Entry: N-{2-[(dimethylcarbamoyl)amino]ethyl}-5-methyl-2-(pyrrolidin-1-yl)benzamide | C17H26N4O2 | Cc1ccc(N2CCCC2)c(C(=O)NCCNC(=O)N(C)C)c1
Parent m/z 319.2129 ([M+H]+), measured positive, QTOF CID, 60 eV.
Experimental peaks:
91.055,0.14 128.063,0.40 130.067,0.11 143.086,0.11 144.082,0.11 146.061,0.10 154.066,0.98 155.073,1.00 168.082,0.17 169.089,0.10 170.097,0.73 188.108,0.10
CCS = 178.4
